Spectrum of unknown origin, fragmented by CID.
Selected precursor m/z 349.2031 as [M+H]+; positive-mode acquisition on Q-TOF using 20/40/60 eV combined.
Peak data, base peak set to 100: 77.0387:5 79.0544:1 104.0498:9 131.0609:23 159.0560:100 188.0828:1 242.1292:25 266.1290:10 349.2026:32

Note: [M+H]+ assumed; M = 349.2031 - 1.0073 = 348.1958 Da.
Searched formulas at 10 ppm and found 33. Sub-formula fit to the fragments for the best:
C18H25FN4O2 -0.9 ppm, 94%
C13H26ClFN8 +1.5 ppm, 82%
C21H24N4O +2.3 ppm, 100%
C19H29N2O2P -2.4 ppm, 80%
C18H28N4OS -7.3 ppm, 94%
Formula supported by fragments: C21H24N4O, +2.3 ppm, RDBE 12.
Fragment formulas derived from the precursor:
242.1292 C14H16N3O+, loss of C7H9N
159.0560 C9H7N2O+, loss of C12H18N2
131.0609 C8H7N2+, loss of C13H18N2O
104.0498 C7H6N+, loss of C14H19N3O
77.0387 C6H5+, loss of C15H20N4O; phenyl
Fragment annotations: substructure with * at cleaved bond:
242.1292 *C1CCN(C(=O)c2cn3ccc(C)cc3n2)CC1
159.0560 *C(=O)c1cn2ccc(C)cc2n1
131.0609 *c1cn2ccc(C)cc2n1
104.0498 *Nc1ccccc1C
Identified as Cc1ccn2cc(C(=O)N3CCC(Nc4ccccc4C)CC3)nc2c1 (molecular formula C21H24N4O).
